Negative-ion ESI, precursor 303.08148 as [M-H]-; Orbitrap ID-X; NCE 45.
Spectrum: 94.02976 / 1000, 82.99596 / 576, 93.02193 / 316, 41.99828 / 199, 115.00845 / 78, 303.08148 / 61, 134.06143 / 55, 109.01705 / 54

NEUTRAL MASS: 304.0882
CANDIDATE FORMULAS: C15H14ClFN4 (-1.1 ppm), C15H16N2O3S (+2.0 ppm), C10H23Cl2N2O2P (+4.4 ppm); 31 CHNOPSFCl formulas within 5 ppm
FORMULA: C15H16N2O3S
PRECURSOR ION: C15H15N2O3S-
FRAGMENTS: 134.06143 C8H8NO-, 94.02976 C5H4NO-, 93.02193 C5H3NO-, 82.99596 C4H3S-, 41.99828 CNO-
SMILES: O=C(NCc1cccs1)c1ccnc(OC2CCOC2)c1
